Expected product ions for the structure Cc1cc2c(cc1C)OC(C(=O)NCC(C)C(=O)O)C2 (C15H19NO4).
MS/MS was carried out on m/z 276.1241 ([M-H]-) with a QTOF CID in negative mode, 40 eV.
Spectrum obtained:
(145.0675, 6)(C10H9O-) (147.0809, 100)(C10H11O-) (172.0771, 23)(C11H10NO-) (190.0870, 27)(C11H12NO2-)
